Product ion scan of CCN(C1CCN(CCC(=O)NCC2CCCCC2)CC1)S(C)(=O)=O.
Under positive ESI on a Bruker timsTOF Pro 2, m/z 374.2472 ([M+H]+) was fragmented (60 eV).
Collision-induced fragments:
- intermediate: 70.0655,82.0655,97.0891,111.0924,112.1002,125.1078,148.0435,176.0744,219.1167
- dominant: 96.0816,98.0971,139.1238
